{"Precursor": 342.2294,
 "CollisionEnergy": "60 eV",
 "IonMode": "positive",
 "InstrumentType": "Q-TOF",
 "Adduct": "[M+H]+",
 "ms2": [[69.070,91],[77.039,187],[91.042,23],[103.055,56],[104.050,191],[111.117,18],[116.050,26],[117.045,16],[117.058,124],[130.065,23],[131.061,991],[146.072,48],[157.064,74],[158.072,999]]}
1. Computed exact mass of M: 341.2216
2. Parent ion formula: C19H28N5O+
3. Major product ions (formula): 158.072 C9H8N3+; 146.072 C8H8N3+; 77.039 C6H5+; 69.070 C5H9+
4. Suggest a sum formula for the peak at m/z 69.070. C5H9+
5. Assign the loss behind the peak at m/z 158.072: C10H20N2O
6. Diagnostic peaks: 77.039 = phenyl
7. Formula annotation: C19H27N5O
8. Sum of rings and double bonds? 9
9. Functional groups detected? urea, benzene ring
10. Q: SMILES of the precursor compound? CN(C(=O)NCc1ncnn1-c1ccccc1)C1CCC(C)(C)CC1
